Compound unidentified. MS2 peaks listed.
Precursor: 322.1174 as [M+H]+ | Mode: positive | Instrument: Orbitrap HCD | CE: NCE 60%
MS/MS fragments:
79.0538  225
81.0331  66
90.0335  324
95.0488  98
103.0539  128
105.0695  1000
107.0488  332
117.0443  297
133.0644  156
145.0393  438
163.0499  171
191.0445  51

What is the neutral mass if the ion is [M+H]+? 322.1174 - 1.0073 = 321.1101 Da.
5 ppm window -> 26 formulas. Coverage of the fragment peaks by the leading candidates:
C12H16N7O2P -0.6 ppm, 98%
C11H12FN9O2 +1.0 ppm, 98%
C13H16ClN7O -1.1 ppm, 98%
C18H15N3O3 -3.8 ppm, 100%
Scoring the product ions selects C18H15N3O3 (mass error -3.8 ppm, RDBE 13).
With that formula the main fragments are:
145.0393 C8H5N2O+, loss of C10H11NO2
117.0443 C7H5N2+, loss of C11H11NO3
107.0488 C7H7O+, loss of C11H9N3O2
105.0695 C8H9+, loss of C10H7N3O3
79.0538 C6H7+, loss of C12H9N3O3
The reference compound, O=C(NC1COc2ccccc2C1)c1n[nH]c(=O)c2ccccc12, has the formula C18H15N3O3.
Stereochemistry: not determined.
